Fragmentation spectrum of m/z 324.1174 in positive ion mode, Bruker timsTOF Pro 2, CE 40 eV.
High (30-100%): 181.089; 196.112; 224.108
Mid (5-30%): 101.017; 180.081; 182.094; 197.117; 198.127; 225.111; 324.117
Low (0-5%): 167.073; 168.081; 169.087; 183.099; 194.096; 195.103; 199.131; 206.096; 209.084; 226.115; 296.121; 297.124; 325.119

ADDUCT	[M+H]+
NEUTRAL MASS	323.1092
PRECURSOR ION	C18H18N3OS+
FRAGMENTS	296.121 C17H18N3S+; 224.108 C15H14NO+; 209.084 C14H11NO+; 198.127 C14H16N+; 196.112 C14H14N+; 181.089 C13H11N+; 180.081 C13H10N+; 101.017 C3H5N2S+
NEUTRAL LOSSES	CO (carbon monoxide) to 296.121
FORMULA	C18H17N3OS
RDBE	12
GROUPS	amide, benzene ring, pyridine, thiazole
SMILES	n1c2c(c(C(=O)Nc3nccs3)c3ccccc13)CC(C)CC2
